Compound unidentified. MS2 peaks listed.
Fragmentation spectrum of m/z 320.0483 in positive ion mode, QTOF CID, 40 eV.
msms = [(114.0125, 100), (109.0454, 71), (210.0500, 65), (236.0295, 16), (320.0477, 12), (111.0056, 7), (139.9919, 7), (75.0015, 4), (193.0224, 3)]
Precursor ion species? [M+H]+
Monoisotopic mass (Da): 319.0402
Which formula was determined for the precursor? C12H10F4N3OS+
Which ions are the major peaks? 236.0295 C10H7FN3OS+; 210.0500 C9H9FN3S+; 114.0125 C3H4N3S+
Which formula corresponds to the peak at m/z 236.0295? C10H7FN3OS+
Determine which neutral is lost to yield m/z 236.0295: C2H3F3
State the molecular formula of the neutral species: C12H9F4N3OS
Double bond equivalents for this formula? 8
Functional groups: amide, benzene ring, trifluoromethyl, aryl fluoride
Give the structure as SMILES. O=C(CC(F)(F)F)Nc1nnc(Cc2ccc(F)cc2)s1
